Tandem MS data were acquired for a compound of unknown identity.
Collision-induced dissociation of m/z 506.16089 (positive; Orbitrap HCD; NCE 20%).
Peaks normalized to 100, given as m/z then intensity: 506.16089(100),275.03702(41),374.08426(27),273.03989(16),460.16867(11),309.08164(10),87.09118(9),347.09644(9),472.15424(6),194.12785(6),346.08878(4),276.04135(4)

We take [M+H]+, so the intact neutral weighs 506.16089 - 1.0073 = 505.1536 Da.
Formula: C21H24FN7O5S, -1.5 ppm, RDBE 13 (one of 191 candidates at 5 ppm).
With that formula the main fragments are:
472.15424 C21H23FN7O3S+, loss of H2O2
460.16867 C21H25FN6O3S+, loss of a nitro radical (NO2)
309.08164 C13H14FN4O2S+, loss of C8H11N3O3
194.12785 C10H16N3O+, loss of C11H9FN4O4S
Rough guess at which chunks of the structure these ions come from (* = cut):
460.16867 *c1c(Nc2ccc(S(C)(=O)=O)cc2F)ncnc1N1CCC(c2nc(C(C)C)no2)CC1
194.12785 *N1CCC(c2nc(C(C)C)no2)CC1
Compound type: Benzene and substituted derivatives / Benzenesulfonyl compounds
Final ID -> CC(C)c1noc(C2CCN(c3ncnc(Nc4ccc(S(C)(=O)=O)cc4F)c3[N+](=O)[O-])CC2)n1 | C21H24FN7O5S
